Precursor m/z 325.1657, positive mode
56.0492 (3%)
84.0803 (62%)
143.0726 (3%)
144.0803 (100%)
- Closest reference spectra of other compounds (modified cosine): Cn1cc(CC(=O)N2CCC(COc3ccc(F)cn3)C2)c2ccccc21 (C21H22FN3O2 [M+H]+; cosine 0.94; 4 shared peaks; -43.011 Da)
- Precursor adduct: [M+H]+
- Monoisotopic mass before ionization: 324.1586
- Candidate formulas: C14H25FO7 (0.0 ppm), C18H20N4O2 (-0.6 ppm), C18H28OS2 (+0.8 ppm), C9H22FN8O2P (-1.0 ppm), C12H26Cl2N6 (-3.6 ppm); 18 CHNOPSFCl formulas within 5 ppm
- MolecularFormula: C18H20N4O2
- Elemental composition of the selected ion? C18H21N4O2+
- Enter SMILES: n1conc1C1CCCCN1C(=O)Cc1c[nH]c2c(C)cccc12
- Instrument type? Orbitrap ID-X
- CE: NCE 60%
